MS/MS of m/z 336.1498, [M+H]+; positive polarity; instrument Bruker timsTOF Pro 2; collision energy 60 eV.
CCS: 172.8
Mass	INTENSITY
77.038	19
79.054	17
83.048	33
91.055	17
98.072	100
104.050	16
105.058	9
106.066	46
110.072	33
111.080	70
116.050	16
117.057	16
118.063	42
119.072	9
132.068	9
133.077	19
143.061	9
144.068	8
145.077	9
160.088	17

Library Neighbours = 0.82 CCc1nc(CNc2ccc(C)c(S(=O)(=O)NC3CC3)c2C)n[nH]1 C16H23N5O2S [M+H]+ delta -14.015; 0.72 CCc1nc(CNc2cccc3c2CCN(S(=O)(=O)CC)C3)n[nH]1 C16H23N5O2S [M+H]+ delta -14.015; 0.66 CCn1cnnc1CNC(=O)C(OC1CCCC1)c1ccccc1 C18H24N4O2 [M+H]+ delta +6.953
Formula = C15H21N5O2S
Groups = aniline nitrogen; sulfonamide; benzene ring
Smiles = CCc1nc(CNc2cccc(S(=O)(=O)NC3CC3)c2C)n[nH]1
